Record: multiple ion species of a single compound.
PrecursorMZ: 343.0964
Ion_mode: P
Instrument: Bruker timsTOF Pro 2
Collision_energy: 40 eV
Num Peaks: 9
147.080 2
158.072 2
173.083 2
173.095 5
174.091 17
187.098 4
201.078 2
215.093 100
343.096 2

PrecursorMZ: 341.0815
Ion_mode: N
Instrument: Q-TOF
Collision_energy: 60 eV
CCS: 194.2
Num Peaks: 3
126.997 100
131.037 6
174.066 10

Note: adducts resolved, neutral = 342.0891 from 343.0964 as [M+H]+, 342.0888 from 341.0815 as [M-H]-.
Formula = C17H15ClN4O2
Fragments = from the [M-H]- precursor, 126.997 C6H4ClO-
Smiles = n1cn(C)c(-c2cccc(NC(=O)COc3ccccc3Cl)c2)n1
